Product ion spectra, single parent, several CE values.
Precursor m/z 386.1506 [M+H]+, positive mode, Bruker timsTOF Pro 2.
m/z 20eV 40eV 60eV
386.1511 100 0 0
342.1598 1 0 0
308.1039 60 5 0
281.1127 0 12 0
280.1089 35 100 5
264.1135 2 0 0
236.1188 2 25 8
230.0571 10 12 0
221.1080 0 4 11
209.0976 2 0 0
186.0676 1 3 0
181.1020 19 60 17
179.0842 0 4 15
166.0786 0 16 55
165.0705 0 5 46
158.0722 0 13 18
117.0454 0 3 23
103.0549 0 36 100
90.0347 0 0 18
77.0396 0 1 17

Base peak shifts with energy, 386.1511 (C23H20N3O3+) first, then 103.0549 (C8H7+) at the top of the ramp.
Which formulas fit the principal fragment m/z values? 308.1039 C17H14N3O3+, 280.1089 C16H14N3O2+, 230.0571 C11H8N3O3+, 181.1020 C14H13+, 166.0786 C13H10+, 165.0705 C13H9+, 117.0454 C7H5N2+, 103.0549 C8H7+
What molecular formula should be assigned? C23H19N3O3
Q: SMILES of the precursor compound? CC(C(=O)Nc1cccc(-c2noc(=O)[nH]2)c1)(c1ccccc1)c1ccccc1
